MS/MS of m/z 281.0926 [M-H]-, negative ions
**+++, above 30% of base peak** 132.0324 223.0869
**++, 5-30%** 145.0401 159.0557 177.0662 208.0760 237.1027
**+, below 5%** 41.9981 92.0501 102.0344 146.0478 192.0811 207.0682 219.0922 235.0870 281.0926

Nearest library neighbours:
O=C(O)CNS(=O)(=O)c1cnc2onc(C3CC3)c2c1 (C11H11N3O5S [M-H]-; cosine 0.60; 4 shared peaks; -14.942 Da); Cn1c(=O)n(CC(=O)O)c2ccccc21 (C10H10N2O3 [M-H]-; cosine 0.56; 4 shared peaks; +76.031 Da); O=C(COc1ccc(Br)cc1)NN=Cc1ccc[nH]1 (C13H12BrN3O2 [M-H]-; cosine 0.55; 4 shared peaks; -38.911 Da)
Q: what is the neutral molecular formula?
C16H14N2O3
RDB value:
11
What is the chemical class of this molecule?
Benzopyrazoles / Indazoles
Contained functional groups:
carboxylic acid; benzene ring; pyrazole
Predicted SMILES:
O=C(O)COc1nn(Cc2ccccc2)c2ccccc12
Common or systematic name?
bendazac
Instrument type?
Orbitrap ID-X
Collision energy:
20% (normalized)
